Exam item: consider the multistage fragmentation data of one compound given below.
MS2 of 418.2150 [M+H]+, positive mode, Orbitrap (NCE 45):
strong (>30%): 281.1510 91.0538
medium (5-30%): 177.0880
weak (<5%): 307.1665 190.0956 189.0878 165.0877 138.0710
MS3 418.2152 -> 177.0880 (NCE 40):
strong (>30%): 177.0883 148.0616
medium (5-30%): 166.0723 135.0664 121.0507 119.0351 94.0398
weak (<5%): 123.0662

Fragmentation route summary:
C23H25FN7+ -(C16H16FN)-> C7H9N6+
Q: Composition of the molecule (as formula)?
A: C23H24FN7
Q: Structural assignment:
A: n1c(N2CCN(c3ccc(F)cc3)CC2)nc(NCc2ccccc2)c2cnn(C)c12
